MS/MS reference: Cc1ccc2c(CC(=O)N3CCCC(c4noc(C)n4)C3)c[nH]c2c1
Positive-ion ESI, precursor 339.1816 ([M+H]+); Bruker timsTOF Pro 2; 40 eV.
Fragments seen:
#m/e | rel_int | label
109.077 | 50 | C6H9N2+
126.104 | 198 | C6H12N3+
127.087 | 21 | C6H11N2O+
139.088 | 43 | C7H11N2O+
144.082 | 999 | C10H10N+
168.114 | 379 | C8H14N3O+
172.077 | 60 | C11H10NO+
Collision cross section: 181.7
